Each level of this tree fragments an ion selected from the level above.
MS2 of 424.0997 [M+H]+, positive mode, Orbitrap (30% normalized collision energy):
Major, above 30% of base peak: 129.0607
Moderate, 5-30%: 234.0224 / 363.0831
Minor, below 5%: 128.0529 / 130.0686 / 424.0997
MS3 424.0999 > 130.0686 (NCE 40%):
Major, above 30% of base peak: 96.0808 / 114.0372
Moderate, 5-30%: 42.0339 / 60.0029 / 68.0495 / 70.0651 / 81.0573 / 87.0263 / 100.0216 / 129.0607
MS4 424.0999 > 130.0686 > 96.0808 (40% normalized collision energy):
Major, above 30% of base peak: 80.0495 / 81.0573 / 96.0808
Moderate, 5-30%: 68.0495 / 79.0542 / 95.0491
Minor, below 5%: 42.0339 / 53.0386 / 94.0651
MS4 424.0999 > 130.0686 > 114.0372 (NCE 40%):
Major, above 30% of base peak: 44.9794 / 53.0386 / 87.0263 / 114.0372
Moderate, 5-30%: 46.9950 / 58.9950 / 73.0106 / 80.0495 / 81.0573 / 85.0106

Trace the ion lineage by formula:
C18H22N3O5S2+ -(C12H10N2O5S)-> C6H12NS+ -(H2S)-> C6H10N+
C18H22N3O5S2+ -(C12H10N2O5S)-> C6H12NS+ -(CH4)-> C5H8NS+
formula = C18H21N3O5S2
class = Organooxygen compounds / Ethers
smiles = CC1(C)SCCN(S(=O)(=O)c2ccc(Oc3ccncc3)cc2)C1C(=O)NO
name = Prinomastat
